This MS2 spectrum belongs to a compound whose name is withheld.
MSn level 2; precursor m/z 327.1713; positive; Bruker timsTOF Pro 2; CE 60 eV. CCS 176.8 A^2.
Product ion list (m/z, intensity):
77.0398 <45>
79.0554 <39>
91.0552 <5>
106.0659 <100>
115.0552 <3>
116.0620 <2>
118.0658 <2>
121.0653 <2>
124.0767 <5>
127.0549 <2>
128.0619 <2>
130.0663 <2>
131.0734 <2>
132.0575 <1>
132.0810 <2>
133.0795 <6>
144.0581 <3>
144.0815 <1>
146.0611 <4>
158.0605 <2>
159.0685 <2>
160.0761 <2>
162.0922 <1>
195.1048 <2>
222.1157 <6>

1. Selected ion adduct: [M+H]+
2. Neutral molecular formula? C19H22N2O3
3. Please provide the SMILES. C(=O)(c1cc(C)c(C)cn1)N1CCOC(c2cccc(OC)c2)C1
